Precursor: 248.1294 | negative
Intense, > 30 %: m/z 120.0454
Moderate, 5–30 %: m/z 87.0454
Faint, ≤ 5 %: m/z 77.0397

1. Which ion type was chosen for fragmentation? [M-H]-
2. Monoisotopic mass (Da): 249.1365
3. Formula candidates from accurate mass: C14H19NO3 (+0.7 ppm), C11H20FNO4 (-3.9 ppm), C9H20ClN5O (+4.2 ppm); 8 CHNOPSFCl formulas within 10 ppm
4. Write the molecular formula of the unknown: C14H19NO3
5. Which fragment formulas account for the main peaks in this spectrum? 120.0454 C7H6NO-, 87.0454 C4H7O2-, 77.0397 C6H5-
6. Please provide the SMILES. CC(C)(NC(=O)c1ccccc1)C(C)(C)C(=O)O
7. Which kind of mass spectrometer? Bruker timsTOF Pro 2
8. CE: 40 eV
9. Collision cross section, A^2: 160.5
